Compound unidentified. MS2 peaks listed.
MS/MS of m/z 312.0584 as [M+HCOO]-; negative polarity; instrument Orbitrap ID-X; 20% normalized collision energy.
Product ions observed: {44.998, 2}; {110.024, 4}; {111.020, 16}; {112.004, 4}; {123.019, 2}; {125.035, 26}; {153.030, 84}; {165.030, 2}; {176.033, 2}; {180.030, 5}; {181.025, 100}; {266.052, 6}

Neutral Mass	267.0604
Precursor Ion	C10H10N5O7-
Fragments	181.025 C7H5N2O4-; 180.030 C8H6NO4-; 153.030 C6H5N2O3-; 125.035 C5H5N2O2-; 111.020 C4H3N2O2-
Formula	C9H9N5O5
Rdbe	8
Groups	alcohol; pyrimidine
Smiles	[N-]=[N+]=NC1(CO)OC2C(Oc3nc(=O)ccn32)C1O
